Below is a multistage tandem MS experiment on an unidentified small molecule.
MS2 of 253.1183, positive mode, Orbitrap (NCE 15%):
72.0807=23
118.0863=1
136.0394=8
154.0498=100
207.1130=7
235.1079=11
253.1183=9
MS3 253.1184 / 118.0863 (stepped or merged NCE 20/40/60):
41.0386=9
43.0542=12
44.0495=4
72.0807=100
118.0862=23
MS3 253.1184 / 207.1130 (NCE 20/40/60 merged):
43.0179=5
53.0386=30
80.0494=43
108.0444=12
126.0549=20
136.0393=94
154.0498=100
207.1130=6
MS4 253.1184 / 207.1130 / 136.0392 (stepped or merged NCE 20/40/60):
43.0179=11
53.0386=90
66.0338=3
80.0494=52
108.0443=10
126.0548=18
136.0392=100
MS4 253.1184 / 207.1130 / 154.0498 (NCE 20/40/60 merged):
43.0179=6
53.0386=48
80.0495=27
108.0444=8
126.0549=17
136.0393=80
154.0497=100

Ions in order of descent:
C12H17N2O4+, minus C7H5NO2 gives C5H12NO2+
C12H17N2O4+, minus CH2O2 gives C11H15N2O2+, minus C4H9N gives C7H6NO2+
Question: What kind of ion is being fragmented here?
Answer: [M+H]+
Question: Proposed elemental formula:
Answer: C12H16N2O4
Question: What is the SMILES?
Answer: CCCN(CC(=O)O)C(=O)c1ccc(C)[nH]c1=O
